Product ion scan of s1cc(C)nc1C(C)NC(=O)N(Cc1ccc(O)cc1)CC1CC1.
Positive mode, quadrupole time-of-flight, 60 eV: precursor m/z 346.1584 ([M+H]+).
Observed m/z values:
# abundant (>30%)
107.0495 126.0376
# less abundant (5-30%)
73.0107 77.0386
# low abundance (<5%)
79.0539
CCS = 182.4
